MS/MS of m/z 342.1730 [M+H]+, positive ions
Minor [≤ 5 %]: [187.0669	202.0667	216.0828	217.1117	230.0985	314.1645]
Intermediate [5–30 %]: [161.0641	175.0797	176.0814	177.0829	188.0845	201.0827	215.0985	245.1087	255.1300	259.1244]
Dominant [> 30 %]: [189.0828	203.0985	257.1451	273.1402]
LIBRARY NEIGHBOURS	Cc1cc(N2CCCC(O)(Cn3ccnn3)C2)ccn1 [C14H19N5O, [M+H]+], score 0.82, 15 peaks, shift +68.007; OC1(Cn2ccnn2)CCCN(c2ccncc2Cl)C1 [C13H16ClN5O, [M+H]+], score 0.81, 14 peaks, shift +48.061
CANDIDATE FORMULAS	C18H20FN5O (+1.6 ppm), C14H28FNO5S (-4.4 ppm), C12H22F3N5O3 (-5.1 ppm), C13H29ClN3O3P (+6.5 ppm), C16H30Cl2FNO (-9.2 ppm); 37 CHNOPSFCl formulas within 10 ppm
FORMULA	C18H20FN5O
PRECURSOR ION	C18H21FN5O+
FRAGMENTS	273.1402 C16H18FN2O+, 259.1244 C15H16FN2O+, 257.1451 C16H18FN2+, 215.0985 C13H12FN2+, 203.0985 C12H12FN2+, 201.0827 C12H10FN2+, 189.0828 C11H10FN2+, 161.0641 C10H8FN+
GROUPS	alcohol, benzene ring, pyridine, piperidine, aryl fluoride
SMILES	Cc1cc(N2CCCC(O)(Cn3ccnn3)C2)c2cc(F)ccc2n1
INSTRUMENT	Bruker timsTOF Pro 2
COLLISION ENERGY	40 eV
CCS	173.1
